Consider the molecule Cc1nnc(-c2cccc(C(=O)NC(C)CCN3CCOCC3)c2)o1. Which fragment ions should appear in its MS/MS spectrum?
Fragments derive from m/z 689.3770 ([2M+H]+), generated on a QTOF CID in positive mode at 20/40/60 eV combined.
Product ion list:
DOMINANT (above 30% of base peak): m/z 345.1924
INTERMEDIATE (5-30%): m/z 258.1243
MINOR (below 5%): m/z 199.1839 258.1112
